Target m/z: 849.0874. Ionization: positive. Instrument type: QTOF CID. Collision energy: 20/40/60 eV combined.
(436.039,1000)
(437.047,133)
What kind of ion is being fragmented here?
[2M+Na]+
Empirical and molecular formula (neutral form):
C19H15N3O4S2
